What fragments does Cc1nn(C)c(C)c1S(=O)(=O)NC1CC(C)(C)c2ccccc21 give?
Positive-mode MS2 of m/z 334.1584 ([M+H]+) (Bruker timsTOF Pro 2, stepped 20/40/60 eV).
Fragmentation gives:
strong (>30%): 111.0919 [C6H11N2+] 190.0648 334.1591 [C17H24N3O2S+]
medium (5-30%): 109.0762 [C6H9N2+] 110.0841 [C6H10N2+] 145.1016 [C11H13+] 173.0385 192.0612
weak (<5%): 82.0653 [C5H8N+] 91.0541 [C7H7+] 95.0606 [C5H7N2+] 105.0700 [C8H9+] 117.0701 [C9H9+] 125.0713
